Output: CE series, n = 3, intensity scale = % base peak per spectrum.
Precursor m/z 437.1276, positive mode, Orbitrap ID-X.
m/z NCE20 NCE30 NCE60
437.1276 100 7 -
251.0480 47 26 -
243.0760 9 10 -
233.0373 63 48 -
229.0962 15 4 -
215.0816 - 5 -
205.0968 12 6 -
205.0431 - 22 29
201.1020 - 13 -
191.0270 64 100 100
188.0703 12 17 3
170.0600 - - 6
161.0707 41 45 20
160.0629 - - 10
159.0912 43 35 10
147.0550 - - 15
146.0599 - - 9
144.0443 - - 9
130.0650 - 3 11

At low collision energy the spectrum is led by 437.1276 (C22H21N4O4S+); at high energy, 191.0270 (C9H7N2OS+) takes over.
1. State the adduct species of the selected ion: [M+H]+
2. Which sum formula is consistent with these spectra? C22H20N4O4S
3. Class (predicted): Organic acids and derivatives > Carboxylic acids and derivatives
4. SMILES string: O=C(CCSc1nc(=O)c2ccccc2[nH]1)NC(Cc1c[nH]c2ccccc12)C(=O)O
